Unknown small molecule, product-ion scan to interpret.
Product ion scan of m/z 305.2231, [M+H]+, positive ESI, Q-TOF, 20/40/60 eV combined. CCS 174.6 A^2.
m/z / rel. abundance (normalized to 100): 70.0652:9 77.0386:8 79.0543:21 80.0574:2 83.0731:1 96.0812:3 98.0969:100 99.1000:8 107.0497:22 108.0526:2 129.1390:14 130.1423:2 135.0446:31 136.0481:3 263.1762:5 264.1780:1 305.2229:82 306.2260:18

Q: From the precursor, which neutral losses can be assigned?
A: C3H6 (propene) to 263.1762
Q: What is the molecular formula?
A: C18H28N2O2
Q: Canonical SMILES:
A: CC(C)Oc1ccccc1CC(=O)N(C)C1CCN(C)CC1
Q: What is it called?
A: N-methyl-N-(1-methylpiperidin-4-yl)-2-[2-(propan-2-yloxy)phenyl]acetamide
